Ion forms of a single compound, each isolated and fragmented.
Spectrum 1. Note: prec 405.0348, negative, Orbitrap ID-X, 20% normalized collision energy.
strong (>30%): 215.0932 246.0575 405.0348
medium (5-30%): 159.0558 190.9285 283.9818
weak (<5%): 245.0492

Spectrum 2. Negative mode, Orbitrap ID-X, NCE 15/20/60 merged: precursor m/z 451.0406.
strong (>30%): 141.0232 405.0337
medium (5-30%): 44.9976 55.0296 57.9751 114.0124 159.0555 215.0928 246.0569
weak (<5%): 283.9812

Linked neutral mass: 406.0421 from 405.0348 as [M-H]-, 406.0424 from 451.0406 as [M+HCOO]-
formula: C18H16Cl2N4OS
fragments: from the [M-H]- precursor, 283.9818 C11H8Cl2N3S-, 215.0932 C11H11N4O-
smiles: c1(Cl)ccc(CSc2nnc(CNC(=O)c3ccccc3)n2C)cc1Cl
